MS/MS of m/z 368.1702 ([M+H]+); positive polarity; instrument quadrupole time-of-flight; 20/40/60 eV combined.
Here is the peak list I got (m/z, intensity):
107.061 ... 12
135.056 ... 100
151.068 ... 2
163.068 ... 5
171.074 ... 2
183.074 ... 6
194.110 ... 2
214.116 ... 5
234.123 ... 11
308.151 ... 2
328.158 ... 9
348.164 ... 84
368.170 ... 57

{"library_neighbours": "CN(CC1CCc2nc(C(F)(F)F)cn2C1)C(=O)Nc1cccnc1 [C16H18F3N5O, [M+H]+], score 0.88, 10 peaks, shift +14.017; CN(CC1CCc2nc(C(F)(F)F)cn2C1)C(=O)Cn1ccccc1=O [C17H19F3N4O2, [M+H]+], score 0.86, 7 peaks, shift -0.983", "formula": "C17H20F3N5O", "fragments": "348.164 C17H20F2N5O+, 328.158 C17H19FN5O+, 234.123 C10H15F3N3+, 214.116 C10H14F2N3+, 135.056 C7H7N2O+", "smiles": "Cc1ccncc1NC(=O)N(C)CC1CCc2nc(C(F)(F)F)cn2C1"}
